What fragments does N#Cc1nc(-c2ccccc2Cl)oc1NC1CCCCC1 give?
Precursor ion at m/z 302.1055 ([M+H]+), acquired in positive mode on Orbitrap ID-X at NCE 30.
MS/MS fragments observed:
abundant: [83.0849,138.9939,220.0271,302.1058]
less abundant: [55.0537]
low abundance: [209.0153]
